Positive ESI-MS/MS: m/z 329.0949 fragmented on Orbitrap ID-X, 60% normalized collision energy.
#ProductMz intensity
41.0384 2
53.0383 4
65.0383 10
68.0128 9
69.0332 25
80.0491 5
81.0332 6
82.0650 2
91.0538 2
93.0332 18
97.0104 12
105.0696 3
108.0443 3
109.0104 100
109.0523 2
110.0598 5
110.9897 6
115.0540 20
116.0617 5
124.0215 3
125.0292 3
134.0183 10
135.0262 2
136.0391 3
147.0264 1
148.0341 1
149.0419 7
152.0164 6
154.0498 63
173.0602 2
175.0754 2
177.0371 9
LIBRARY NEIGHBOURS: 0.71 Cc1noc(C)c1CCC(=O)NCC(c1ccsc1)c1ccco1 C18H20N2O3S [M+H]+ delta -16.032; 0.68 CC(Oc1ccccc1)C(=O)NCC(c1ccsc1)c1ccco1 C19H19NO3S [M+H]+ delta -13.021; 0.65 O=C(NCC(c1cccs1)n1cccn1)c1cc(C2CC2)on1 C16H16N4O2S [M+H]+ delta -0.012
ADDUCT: [M+H]+
FORMULA: C17H16N2O3S
FRAGMENTS: 177.0371 C10H9OS+, 134.0183 C8H6S+, 109.0104 C6H5S+, 97.0104 C5H5S+, 93.0332 C6H5O+, 69.0332 C4H5O+, 68.0128 C3H2NO+, 65.0383 C5H5+
SMILES: c1ccoc1C(CNC(=O)c1cc(C2CC2)on1)c1cccs1
